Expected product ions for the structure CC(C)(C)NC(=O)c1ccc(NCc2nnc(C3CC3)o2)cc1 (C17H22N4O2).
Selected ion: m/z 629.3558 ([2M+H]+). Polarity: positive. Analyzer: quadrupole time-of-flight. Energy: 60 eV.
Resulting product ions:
106.065 ... 3 C7H8N+, 111.056 ... 43 C5H7N2O+, 132.044 ... 3 C8H6NO+, 149.071 ... 100 C8H9N2O+
205.136 ... 11 C12H17N2O+, 242.093 ... 31 C13H12N3O2+, 259.120 ... 9 C13H15N4O2+
CCS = 250.1
